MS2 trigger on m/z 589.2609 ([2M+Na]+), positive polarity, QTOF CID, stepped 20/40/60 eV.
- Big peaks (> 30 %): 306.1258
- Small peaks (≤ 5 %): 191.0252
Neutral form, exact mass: 283.1354. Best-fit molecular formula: C13H21N3O2S. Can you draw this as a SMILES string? Cc1nc(C(C)NC(=O)N2CCC(CO)CC2)cs1. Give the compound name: 4-(hydroxymethyl)-N-[1-(2-methyl-1,3-thiazol-4-yl)ethyl]piperidine-1-carboxamide.
